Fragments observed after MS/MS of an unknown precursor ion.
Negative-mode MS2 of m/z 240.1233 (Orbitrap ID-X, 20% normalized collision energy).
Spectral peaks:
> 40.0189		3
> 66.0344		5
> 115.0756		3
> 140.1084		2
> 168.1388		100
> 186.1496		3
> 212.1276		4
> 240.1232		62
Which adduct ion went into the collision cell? [M-H]-
What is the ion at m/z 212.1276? C11H18NO3-
Which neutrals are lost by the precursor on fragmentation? CO (carbon monoxide) to 212.1276
Which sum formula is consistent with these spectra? C12H19NO4
Functional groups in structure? carboxylic acid, amide, ketone, pyrrolidine
2D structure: C(=O)(C(=O)N1CCCC1C(=O)O)C(C)(C)CC
